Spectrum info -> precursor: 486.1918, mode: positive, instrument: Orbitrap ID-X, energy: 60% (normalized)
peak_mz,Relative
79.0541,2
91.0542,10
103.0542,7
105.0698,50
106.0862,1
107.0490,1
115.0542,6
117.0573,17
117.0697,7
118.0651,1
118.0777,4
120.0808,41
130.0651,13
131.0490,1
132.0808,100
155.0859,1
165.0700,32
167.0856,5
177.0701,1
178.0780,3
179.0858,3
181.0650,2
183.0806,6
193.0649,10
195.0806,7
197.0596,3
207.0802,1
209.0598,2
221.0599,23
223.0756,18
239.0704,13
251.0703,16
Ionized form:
[M+H]+
Which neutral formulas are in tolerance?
C29H27NO6 (+1.4 ppm), C17H30F3N7O2S2 (-1.9 ppm), C14H31F4N7O3S2 (-4.3 ppm), C28H28N3O3P (-4.8 ppm); 133 CHNOPSFCl formulas within 5 ppm
What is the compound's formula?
C29H27NO6
Telltale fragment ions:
120.0808 = phenylalanine immonium, 91.0542 = benzyl/tropylium
What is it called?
EiM07-30168
Predicted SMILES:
CC(C)OC(=O)C(Cc1ccccc1)NC(=O)COc1ccc2c(-c3ccccc3)cc(=O)oc2c1
